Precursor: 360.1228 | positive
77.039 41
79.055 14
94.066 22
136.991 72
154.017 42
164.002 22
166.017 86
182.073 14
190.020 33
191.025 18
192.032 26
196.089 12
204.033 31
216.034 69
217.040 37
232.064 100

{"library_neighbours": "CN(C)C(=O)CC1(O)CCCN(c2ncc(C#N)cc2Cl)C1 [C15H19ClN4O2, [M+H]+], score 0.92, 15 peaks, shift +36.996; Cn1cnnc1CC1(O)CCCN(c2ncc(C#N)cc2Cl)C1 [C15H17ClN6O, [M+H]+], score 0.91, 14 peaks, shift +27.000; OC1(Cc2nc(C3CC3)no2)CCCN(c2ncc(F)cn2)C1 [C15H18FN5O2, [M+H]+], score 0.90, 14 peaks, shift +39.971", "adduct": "[M+H]+", "candidate_formulas": "C17H18ClN5O2 (+1.7 ppm), C13H23ClFNO7 (+2.3 ppm), C13H24F2NO4PS (+6.5 ppm), C12H15F6N5O (-7.1 ppm), C14H18FN3O7 (+7.4 ppm); 88 CHNOPSFCl formulas within 10 ppm", "formula": "C17H18ClN5O2", "fragments": "232.064 C12H11ClN3+, 216.034 C11H7ClN3+, 166.017 C7H5ClN3+, 154.017 C6H5ClN3+, 136.991 C6H2ClN2+", "rdbe": "11", "groups": "alcohol, nitrile, pyridine, piperidine, aryl chloride", "smiles": "N#Cc1cnc(N2CCCC(O)(Cc3nc(C4CC4)no3)C2)c(Cl)c1", "instrument": "Bruker timsTOF Pro 2", "collision_energy": "60 eV", "ccs": "187.5"}
